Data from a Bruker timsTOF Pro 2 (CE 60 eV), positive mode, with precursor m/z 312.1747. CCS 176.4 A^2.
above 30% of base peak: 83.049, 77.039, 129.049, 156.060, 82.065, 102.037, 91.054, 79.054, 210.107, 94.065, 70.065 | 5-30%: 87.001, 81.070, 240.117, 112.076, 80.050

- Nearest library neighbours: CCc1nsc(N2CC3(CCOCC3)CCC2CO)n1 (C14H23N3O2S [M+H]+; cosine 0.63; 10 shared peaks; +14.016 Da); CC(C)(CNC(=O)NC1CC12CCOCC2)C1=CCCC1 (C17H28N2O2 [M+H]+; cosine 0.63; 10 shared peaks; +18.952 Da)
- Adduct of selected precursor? [M+H]+
- Molecule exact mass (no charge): 311.1667
- Which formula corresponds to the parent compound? C15H25N3O2S
- Assign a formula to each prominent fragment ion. 129.049 C5H9N2S+; 83.049 C5H7O+; 77.039 C6H5+
- SMILES: CCOC1CC(O)C12CCN(c1nc(C(C)C)ns1)CC2
